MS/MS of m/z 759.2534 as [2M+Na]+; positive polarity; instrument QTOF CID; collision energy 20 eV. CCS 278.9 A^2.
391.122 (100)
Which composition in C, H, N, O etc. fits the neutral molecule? C16H21FN4O3S
